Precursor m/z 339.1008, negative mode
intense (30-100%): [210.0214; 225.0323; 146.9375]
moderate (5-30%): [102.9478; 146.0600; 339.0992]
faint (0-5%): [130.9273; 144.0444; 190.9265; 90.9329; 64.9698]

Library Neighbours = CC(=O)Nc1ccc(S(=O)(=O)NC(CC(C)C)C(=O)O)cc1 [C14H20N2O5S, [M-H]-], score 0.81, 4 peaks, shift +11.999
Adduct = [M-H]-
Candidate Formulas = C17H17N4O2P (-2.5 ppm), C15H20N2O5S (-3.6 ppm), C19H20N2S2 (+3.8 ppm), C11H16N8O3S (+4.3 ppm); 44 CHNOPSFCl formulas within 5 ppm
Formula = C15H20N2O5S
Fragments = 225.0323 C9H9N2O3S-, 210.0214 C9H8NO3S-, 146.0600 C9H8NO-
Rdbe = 7
Instrument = Orbitrap ID-X
Collision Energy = 30% (normalized)
